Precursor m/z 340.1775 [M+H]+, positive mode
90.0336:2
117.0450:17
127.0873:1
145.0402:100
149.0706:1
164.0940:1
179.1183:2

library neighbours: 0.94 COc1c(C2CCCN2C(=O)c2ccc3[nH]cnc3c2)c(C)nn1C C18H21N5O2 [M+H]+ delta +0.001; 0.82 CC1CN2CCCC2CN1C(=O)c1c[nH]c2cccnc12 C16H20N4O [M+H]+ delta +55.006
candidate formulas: C18H21N5O2 (+2.1 ppm), C13H27FN3O4P (-6.2 ppm), C15H25N5O2S (-7.9 ppm); 33 CHNOPSFCl formulas within 10 ppm
formula: C18H21N5O2
fragments: 145.0402 C8H5N2O+, 117.0450 C7H5N2+
smiles: COc1c(C2CCCN2C(=O)c2cccc3[nH]ncc23)c(C)nn1C
instrument: Bruker timsTOF Pro 2
collision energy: 40 eV
ccs: 183.6
